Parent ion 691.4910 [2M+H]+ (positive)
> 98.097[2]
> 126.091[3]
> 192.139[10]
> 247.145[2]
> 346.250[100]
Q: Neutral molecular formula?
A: C20H31N3O2
Q: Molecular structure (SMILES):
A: N(Cc1ccc(OC2CCN(C)CC2)cc1)C(=O)N1CCC(CC)C1
Q: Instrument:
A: Bruker timsTOF Pro 2
Q: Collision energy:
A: 40 eV
Q: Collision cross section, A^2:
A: 282.0
